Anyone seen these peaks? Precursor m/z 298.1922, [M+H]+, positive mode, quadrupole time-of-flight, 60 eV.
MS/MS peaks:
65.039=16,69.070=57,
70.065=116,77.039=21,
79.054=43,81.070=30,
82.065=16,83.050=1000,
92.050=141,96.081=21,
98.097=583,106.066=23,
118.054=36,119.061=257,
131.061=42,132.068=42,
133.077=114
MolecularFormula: C18H23N3O. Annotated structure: CC1CC1C(=O)N1CCCC(Cn2cnc3ccccc32)C1. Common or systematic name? 1-{[1-(2-methylcyclopropanecarbonyl)piperidin-3-yl]methyl}-1H-1,3-benzodiazole.
